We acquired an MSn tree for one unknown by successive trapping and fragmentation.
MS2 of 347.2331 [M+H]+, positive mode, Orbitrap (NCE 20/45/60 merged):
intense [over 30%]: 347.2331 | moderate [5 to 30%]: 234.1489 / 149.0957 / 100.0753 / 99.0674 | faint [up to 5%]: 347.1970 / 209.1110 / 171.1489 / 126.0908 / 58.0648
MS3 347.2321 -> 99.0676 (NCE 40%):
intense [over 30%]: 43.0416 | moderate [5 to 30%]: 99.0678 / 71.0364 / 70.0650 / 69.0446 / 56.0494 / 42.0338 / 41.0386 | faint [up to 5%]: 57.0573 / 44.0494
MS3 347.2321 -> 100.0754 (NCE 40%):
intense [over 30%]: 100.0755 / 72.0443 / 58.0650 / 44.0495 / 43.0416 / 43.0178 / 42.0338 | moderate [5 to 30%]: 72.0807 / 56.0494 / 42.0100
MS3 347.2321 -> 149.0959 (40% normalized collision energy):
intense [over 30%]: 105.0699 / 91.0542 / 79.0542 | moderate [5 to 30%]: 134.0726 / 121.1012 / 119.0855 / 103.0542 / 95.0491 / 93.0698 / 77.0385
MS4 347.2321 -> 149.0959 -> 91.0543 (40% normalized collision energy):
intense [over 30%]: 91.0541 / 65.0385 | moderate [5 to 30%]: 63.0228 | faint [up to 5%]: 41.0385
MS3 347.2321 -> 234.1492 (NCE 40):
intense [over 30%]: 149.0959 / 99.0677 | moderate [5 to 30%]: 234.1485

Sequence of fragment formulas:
C20H31N2O3+ -(C15H22NO2)-> C5H9NO+
C20H31N2O3+ -(C15H21NO2)-> C5H10NO+
C20H31N2O3+ -(C10H18N2O2)-> C10H13O+ -(C3H6O)-> C7H7+
C20H31N2O3+ -(C6H11NO)-> C14H20NO2+
FORMULA: C20H30N2O3
SMILES: CC(C)c1ccc(OCC(=O)N2CCCN(C3CCOC3)CC2)cc1
